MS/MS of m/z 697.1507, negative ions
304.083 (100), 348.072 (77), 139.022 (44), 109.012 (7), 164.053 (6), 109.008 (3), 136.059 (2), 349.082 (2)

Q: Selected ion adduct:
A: [2M-H]-
Q: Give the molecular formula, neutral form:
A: C17H16FNO4S
Q: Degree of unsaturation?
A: 10
Q: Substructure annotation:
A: carboxylic acid, amide, benzene ring, thiophene, aryl fluoride
Q: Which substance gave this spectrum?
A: 2-(4-fluorophenyl)-2-({4H,6H,7H-thieno[3,2-c]pyran-2-yl}formamido)propanoic acid
Q: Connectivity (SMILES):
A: CC(NC(=O)c1cc2c(s1)CCOC2)(C(=O)O)c1ccc(F)cc1
Q: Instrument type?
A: Bruker timsTOF Pro 2
Q: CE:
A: stepped 20/40/60 eV
Q: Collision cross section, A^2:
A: 256.9
